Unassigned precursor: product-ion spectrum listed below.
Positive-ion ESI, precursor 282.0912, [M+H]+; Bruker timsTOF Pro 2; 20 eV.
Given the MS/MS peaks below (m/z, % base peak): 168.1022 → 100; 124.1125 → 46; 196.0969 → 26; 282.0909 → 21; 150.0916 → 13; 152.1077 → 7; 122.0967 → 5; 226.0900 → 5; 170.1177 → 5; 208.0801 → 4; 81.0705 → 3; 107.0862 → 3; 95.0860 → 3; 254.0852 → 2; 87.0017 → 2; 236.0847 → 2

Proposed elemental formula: C12H15N3O3S
Which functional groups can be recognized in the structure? carboxylic acid; amide; pyrrolidine
SMILES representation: O=C(O)C1CC2CCCCC2N1C(=O)c1cnns1
What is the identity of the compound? 1-(1,2,3-thiadiazole-5-carbonyl)-octahydro-1H-indole-2-carboxylic acid
